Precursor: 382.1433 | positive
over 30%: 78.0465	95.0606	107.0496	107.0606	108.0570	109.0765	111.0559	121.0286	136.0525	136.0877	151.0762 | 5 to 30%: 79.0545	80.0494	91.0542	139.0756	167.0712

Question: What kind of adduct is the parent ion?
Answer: [M+H]+
Question: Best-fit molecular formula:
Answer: C17H23N3O5S
Question: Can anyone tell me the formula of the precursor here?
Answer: C17H24N3O5S+
Question: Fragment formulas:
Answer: 151.0762 C9H11O2+, 136.0877 C7H10N3+, 109.0765 C6H9N2+, 108.0570 C5H6N3+, 107.0606 C6H7N2+
Question: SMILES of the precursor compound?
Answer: COc1cc(C)c(S(=O)(=O)N2CCOC(c3cnn(C)c3)C2)cc1OC
Question: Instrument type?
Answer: Bruker timsTOF Pro 2
Question: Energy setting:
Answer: 60 eV
Question: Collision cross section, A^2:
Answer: 191.2
